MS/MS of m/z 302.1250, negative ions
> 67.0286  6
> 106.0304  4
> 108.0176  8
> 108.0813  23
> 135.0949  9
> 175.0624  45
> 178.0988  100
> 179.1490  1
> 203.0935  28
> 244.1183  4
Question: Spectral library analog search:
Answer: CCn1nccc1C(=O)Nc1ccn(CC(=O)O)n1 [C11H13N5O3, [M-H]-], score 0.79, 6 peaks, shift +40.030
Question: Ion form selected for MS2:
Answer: [M-H]-
Question: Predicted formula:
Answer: C14H17N5O3
Question: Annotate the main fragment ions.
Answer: 244.1183 C12H14N5O-, 178.0988 C9H12N3O-, 175.0624 C8H7N4O-, 106.0304 C6H4NO-, 67.0286 C3H3N2-
Question: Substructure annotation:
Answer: carboxylic acid, amide, pyrazole
Question: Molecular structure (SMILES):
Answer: C(=O)(Nc1ccn(CC(=O)O)n1)c1ccnn1CC1CCC1
Question: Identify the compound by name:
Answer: 2-{3-[1-(cyclobutylmethyl)-1H-pyrazole-5-amido]-1H-pyrazol-1-yl}acetic acid
Question: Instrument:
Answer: Bruker timsTOF Pro 2
Question: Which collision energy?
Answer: 40 eV
Question: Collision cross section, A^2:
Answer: 195.0
